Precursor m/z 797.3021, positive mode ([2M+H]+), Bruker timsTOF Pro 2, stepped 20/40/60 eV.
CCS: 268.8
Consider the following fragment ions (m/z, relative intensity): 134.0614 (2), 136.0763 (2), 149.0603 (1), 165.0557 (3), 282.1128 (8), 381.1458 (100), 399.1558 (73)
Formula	C21H22N2O6
Fragments	399.1558 C21H23N2O6+
Rdbe	12
Smiles	COc1ccc(CNC(=O)C2CC(=O)N(c3ccccc3OC)C2)cc1C(=O)O
